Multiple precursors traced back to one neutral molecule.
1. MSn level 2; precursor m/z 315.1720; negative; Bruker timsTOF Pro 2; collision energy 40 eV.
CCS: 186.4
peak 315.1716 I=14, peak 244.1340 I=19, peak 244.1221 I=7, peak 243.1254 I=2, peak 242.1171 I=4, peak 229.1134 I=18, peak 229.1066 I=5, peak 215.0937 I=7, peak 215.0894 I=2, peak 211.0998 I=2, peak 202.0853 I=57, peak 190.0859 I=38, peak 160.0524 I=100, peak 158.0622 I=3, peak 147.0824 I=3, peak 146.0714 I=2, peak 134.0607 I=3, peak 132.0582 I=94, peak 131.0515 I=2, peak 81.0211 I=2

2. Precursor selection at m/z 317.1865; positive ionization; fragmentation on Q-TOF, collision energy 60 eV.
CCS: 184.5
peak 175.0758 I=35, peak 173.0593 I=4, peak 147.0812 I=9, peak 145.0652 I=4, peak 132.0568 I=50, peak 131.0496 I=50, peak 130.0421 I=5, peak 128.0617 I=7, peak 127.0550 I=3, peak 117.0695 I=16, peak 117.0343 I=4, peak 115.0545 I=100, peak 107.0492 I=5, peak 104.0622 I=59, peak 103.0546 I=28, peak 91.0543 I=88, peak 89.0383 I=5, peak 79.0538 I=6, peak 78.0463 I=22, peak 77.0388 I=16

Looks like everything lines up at 316.1793 from 315.1720 as [M-H]-; 316.1792 from 317.1865 as [M+H]+ neutral.
formula: C18H24N2O3
fragments: from the [M-H]- precursor, 244.1340 C15H18NO2-; 215.0937 C13H13NO2-; 190.0859 C11H12NO2-; 160.0524 C10H8O2-; 132.0582 C9H8O-
smiles: c1(C2CC2)cc(C(=O)NC2CCC(=O)NC2(C)C)ccc1OC
name: 3-cyclopropyl-N-(2,2-dimethyl-6-oxopiperidin-3-yl)-4-methoxybenzamide
